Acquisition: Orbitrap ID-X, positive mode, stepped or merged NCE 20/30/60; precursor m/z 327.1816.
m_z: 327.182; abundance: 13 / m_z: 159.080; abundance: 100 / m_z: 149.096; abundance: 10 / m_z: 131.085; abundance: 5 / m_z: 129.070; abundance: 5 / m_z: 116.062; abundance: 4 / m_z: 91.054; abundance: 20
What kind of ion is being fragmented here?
[M+H]+
So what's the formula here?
C18H22N4O2
Which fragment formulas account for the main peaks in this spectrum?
159.080 C11H11O+, 131.085 C10H11+, 129.070 C10H9+, 116.062 C9H8+, 91.054 C7H7+
The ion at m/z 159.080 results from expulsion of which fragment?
C7H12N4O
Hallmark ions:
91.054 = benzyl/tropylium
Inferred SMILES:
O=C(c1ccc2c(c1)CCCC2)N1CCCCC1c1nc(=O)[nH][nH]1
